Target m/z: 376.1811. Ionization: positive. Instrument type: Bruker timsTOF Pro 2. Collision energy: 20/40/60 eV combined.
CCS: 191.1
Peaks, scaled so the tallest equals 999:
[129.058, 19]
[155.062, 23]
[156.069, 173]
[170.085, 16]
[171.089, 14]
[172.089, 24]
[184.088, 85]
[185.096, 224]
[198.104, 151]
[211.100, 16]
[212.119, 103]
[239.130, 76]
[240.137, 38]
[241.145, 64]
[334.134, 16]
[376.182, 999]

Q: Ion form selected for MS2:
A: [M+H]+
Q: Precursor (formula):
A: C18H26N5O2S+
Q: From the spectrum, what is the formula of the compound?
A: C18H25N5O2S
Q: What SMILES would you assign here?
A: CC(C)N(C)S(=O)(=O)N1CCN(c2ccnc(-c3ccccc3)n2)CC1
